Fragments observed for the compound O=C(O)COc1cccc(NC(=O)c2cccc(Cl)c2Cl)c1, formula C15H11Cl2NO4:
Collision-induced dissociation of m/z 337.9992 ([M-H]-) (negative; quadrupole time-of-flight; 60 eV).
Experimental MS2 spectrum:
Strong, >30%: m/z 134.025 [C7H4NO2-], 208.040 [C13H6NO2-]
Medium, 5-30%: m/z 91.018 [C6H3O-], 164.051, 180.045
Weak, <5%: m/z 65.998, 135.033 [C7H5NO2-], 244.017 [C13H7ClNO2-]
